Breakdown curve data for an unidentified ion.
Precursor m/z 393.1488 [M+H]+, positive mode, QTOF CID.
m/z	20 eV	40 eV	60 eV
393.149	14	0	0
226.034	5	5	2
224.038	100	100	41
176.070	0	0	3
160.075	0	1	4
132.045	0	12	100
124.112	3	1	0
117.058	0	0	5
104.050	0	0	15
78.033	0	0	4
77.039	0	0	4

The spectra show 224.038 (C10H10NO3S+) as the strongest signal at low energy, with 132.045 (C8H6NO+) taking its place at high energy.
Annotated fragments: 224.038 C10H10NO3S+; 132.045 C8H6NO+; 104.050 C7H6N+. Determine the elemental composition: C19H24N2O5S. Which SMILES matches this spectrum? O=C(O)C1CC2CCCCC2N1C(=O)c1ccc(N2CCCS2(=O)=O)cc1.
